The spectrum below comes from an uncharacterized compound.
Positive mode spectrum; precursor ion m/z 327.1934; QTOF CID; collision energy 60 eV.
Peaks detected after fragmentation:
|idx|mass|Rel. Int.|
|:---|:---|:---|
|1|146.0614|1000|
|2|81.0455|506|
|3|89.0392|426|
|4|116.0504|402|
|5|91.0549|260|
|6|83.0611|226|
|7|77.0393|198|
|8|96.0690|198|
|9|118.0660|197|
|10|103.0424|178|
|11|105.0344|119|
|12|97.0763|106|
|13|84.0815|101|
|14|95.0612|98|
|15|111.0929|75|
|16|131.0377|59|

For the [M+H]+ case the neutral comes to 327.1934 - 1.0073 = 326.1861 Da.
Note: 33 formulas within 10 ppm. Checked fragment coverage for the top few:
C14H23FN6O2 -1.6 ppm, 100%
C17H22N6O +1.9 ppm, 100%
C15H27N4O2P -3.2 ppm, 100%
C16H27ClN4O -3.7 ppm, 66%
C14H26N6OS -8.5 ppm, 100%
Parsimony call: C17H22N6O (+1.9 ppm, RDBE 10) beats C14H23FN6O2, which covers the fragments equally but needs more heteroatom kinds.
My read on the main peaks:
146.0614 C9H8NO+, loss of C8H15N5
116.0504 C8H6N+, loss of C9H17N5O
91.0549 C7H7+, loss of C10H16N6O; benzyl/tropylium
89.0392 C7H5+, loss of C10H18N6O
83.0611 C4H7N2+, loss of C13H16N4O
81.0455 C4H5N2+, loss of C13H18N4O
77.0393 C6H5+, loss of C11H18N6O; phenyl
Likely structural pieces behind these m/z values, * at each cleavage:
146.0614 *Cc1ccc(C#N)c(OC)c1
116.0504 *Cc1ccc(C#N)c(*)c1
Verdict: COc1cc(CN2CC(N(C)C)C(n3ccnn3)C2)ccc1C#N (formula C17H22N6O).
